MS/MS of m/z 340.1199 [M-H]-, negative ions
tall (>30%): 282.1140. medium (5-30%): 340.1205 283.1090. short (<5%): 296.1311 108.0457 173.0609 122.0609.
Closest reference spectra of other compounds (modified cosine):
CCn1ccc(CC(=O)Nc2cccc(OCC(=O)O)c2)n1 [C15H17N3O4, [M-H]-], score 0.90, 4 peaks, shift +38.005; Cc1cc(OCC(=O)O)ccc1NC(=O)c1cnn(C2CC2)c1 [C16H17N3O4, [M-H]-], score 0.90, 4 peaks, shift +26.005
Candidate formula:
C19H19NO5
Which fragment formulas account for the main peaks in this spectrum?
296.1311 C18H18NO3-, 282.1140 C17H16NO3-
Identify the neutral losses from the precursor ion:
CO2 (carbon dioxide) to 296.1311
RDB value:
11
Substructures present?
carboxylic acid, amide, benzene ring
Structure, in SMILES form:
O=C(O)COc1cccc(NC(=O)Cc2ccc3c(c2)CCCO3)c1
MS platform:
Bruker timsTOF Pro 2
Energy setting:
20 eV
CCS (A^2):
178.0
